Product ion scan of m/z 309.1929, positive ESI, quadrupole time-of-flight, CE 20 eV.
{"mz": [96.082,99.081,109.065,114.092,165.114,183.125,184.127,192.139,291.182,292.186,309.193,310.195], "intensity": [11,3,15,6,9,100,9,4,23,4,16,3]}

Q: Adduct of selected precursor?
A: [M+H]+
Q: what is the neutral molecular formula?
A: C15H24N4O3
Q: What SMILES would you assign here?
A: O=C(N1CCCC(O)(Cn2ccnn2)C1)C1(O)CCCCC1
Q: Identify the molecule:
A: 1-(1-hydroxycyclohexanecarbonyl)-3-[(1H-1,2,3-triazol-1-yl)methyl]piperidin-3-ol
